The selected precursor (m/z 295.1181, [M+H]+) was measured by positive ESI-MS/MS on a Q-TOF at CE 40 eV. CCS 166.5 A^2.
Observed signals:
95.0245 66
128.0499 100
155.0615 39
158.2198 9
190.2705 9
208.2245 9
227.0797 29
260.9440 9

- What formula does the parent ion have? C16H15N4O2+
- Peak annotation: 95.0245 C4H3N2O+
- What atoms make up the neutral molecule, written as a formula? C16H14N4O2
- Substructures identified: amide; benzene ring; pyridine; pyrazole
- What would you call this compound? N-[(2-phenoxypyridin-4-yl)methyl]-1H-pyrazole-4-carboxamide
- Compound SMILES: n1ccc(CNC(=O)c2cn[nH]c2)cc1Oc1ccccc1
